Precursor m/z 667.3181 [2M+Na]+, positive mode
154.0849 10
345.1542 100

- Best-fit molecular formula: C15H22N4O4
- Report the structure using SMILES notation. COC1CN(C(=O)NCc2ncc3c(n2)CCOC3)CC1OC
- Instrument: Bruker timsTOF Pro 2
- Collision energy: 60 eV
- CCS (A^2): 248.5
